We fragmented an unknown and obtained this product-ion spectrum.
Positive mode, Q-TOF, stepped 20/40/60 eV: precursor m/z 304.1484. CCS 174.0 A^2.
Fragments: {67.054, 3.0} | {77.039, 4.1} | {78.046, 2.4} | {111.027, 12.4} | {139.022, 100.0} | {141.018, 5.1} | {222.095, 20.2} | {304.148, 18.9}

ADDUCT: [M+H]+
FORMULA: C16H21N3OS
SMILES: Cc1cc(C(=O)N2CCCC(n3ccnc3C)C2)c(C)s1
